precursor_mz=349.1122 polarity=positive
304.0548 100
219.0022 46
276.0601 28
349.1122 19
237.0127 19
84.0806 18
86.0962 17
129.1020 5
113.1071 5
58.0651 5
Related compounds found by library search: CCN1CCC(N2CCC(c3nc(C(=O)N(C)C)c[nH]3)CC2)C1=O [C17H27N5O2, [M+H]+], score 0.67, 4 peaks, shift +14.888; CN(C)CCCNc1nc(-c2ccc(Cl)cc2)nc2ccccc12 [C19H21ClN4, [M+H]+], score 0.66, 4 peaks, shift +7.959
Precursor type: [M+H]+
Neutral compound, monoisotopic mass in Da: 348.1056
Which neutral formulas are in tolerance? C11H17F5N4OS (+1.7 ppm), C16H17FN4O2S (-2.0 ppm), C14H20O10 (-2.1 ppm), C16H23ClFO3P (-2.3 ppm), C15H22Cl2F4 (+4.2 ppm); 49 CHNOPSFCl formulas within 5 ppm
Identify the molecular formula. C16H17FN4O2S
Determine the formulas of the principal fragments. 304.0548 C14H11FN3O2S+, 276.0601 C13H11FN3OS+, 219.0022 C10H4FN2OS+, 86.0962 C5H12N+, 84.0806 C5H10N+
Losses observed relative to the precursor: C2H7N (dimethylamine or ethylamine) to 304.0548
Proposed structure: c1cc2nc(N(CCCN(C)C)C(=O)c3ccno3)sc2cc1F
Which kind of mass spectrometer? Orbitrap ID-X
Collision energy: NCE 30%
